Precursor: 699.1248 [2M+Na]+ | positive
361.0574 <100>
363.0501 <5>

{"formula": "C14H15FN4OS2", "rdbe": "9", "instrument": "Bruker timsTOF Pro 2", "collision_energy": "40 eV", "ccs": "242.5"}
